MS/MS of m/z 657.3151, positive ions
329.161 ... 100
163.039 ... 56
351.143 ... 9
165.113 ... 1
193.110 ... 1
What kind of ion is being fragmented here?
[2M+H]+
Deduce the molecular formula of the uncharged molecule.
C17H20N4O3
Which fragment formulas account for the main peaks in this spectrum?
329.161 C17H21N4O3+, 163.039 C9H7O3+
Canonical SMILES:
Cn1cnnc1C1CCN(C(=O)c2cccc3c2OCCO3)CC1
Instrument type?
Bruker timsTOF Pro 2
Collision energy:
20/40/60 eV combined
CCS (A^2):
250.0
